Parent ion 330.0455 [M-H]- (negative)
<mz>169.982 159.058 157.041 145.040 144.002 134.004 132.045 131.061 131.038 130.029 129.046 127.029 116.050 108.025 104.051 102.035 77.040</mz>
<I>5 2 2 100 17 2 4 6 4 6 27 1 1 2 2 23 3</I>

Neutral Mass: 331.0524
Candidate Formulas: C9H16ClF5NO2P (+0.1 ppm), C16H11ClFN3O2 (+1.2 ppm), C8H16Cl2FN7S (-6.4 ppm), C9H5F4N9O (-7.7 ppm), C12H7ClFN9 (+9.3 ppm); 82 CHNOPSFCl formulas within 10 ppm
Formula: C16H11ClFN3O2
Fragments: 145.040 C8H5N2O-; 144.002 C6H4ClFN-; 131.061 C8H7N2-; 130.029 C8H4NO-; 129.046 C8H5N2-
Smiles: O=C(Cn1ncc(=O)c2ccccc21)Nc1cc(F)ccc1Cl
Instrument: Bruker timsTOF Pro 2
Collision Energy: 40 eV
Ccs: 171.3
